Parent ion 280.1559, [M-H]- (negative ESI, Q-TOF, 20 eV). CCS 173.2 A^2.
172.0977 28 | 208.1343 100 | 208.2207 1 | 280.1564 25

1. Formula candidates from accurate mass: C15H23NO4 (+1.7 ppm), C9H24N5O3P (+5.3 ppm), C13H20FN5O (-7.2 ppm); 12 CHNOPSFCl formulas within 10 ppm
2. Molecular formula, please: C15H23NO4
3. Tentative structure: O=C(O)CCN(C(=O)C1CC=CCC1)C1CCOCC1
4. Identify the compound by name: 3-[1-(cyclohex-3-en-1-yl)-N-(oxan-4-yl)formamido]propanoic acid
